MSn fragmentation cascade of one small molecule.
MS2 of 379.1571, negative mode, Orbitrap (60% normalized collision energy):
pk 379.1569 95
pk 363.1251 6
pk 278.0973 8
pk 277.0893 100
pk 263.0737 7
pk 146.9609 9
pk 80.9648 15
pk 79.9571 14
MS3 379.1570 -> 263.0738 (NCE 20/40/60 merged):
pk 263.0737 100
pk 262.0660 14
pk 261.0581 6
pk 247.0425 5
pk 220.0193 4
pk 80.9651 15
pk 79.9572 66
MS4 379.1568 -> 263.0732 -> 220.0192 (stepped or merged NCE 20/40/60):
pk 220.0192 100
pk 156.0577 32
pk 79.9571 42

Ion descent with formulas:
C20H27O5S- -(C6H12O2)-> C14H15O3S- -(C3H7)-> C11H8O3S-
adduct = [M-H]-
formula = C20H28O5S
smiles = CC(C)c1cc2c(cc1S(=O)(=O)O)C1(C)CCCC(C)(C(=O)O)C1CC2
name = Ecabet
